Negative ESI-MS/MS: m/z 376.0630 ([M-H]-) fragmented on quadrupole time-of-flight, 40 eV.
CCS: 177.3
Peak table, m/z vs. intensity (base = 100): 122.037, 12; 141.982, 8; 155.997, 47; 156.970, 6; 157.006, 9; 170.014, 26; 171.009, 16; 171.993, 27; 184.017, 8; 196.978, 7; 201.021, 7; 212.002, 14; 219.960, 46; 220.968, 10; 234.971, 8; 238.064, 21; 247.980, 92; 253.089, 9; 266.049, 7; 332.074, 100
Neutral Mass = 377.0700
Neutral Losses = CO2 (carbon dioxide) to 332.074
Formula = C15H20ClNO6S
Smiles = COc1cc(Cl)c(S(=O)(=O)N2CCCCC2CC(=O)O)cc1OC
